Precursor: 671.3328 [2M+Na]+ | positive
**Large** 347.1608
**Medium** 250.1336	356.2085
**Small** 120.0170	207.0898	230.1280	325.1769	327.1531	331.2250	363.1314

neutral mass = 324.1710
formula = C14H21FN6O2
rdbe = 7
smiles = Cc1cc(CN2CC(F)CC2CN(C)Cc2nc(=O)[nH][nH]2)on1
instrument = Bruker timsTOF Pro 2
collision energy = 20/40/60 eV combined
ccs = 241.3
